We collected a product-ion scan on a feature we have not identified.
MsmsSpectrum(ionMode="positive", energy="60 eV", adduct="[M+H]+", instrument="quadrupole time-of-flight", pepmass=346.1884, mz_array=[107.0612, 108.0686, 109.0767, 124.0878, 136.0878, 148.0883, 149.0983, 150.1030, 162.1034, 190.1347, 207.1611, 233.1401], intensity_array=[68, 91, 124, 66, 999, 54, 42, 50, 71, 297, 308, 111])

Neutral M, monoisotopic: 345.1801. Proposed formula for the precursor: C17H24N5O3+. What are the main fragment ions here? 233.1401 C12H17N4O+; 207.1611 C11H19N4+; 190.1347 C11H16N3+; 162.1034 C9H12N3+; 136.0878 C7H10N3+; 109.0767 C6H9N2+; 108.0686 C6H8N2+; 107.0612 C6H7N2+. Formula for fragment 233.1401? C12H17N4O+. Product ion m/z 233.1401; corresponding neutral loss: C5H7NO2. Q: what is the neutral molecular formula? C17H23N5O3. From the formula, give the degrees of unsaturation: 9. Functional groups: amide; methoxy; aniline nitrogen; piperidine; pyrimidine. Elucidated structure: COCc1nocc1C(=O)NC1CCN(c2cc(C)nc(C)n2)CC1. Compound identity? N-[1-(2,6-dimethylpyrimidin-4-yl)piperidin-4-yl]-3-(methoxymethyl)-1,2-oxazole-4-carboxamide.
